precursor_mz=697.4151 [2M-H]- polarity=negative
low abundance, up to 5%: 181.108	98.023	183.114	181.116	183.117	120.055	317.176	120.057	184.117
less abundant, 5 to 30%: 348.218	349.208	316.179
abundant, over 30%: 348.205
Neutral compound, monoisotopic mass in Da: 349.2114. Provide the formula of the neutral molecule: C17H27N5O3. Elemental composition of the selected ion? C34H53N10O6-. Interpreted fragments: 348.205 C17H26N5O3-, 316.179 C16H22N5O2-, 98.023 C4H4NO2-. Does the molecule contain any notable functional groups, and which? amide; lactam; methoxy; pyrrolidine. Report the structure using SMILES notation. COC1CC(c2nc(C)n[nH]2)N(C(=O)C2CC(=O)N(C(C)(C)C)C2)C1. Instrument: Bruker timsTOF Pro 2. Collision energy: 20/40/60 eV combined. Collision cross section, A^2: 262.5.
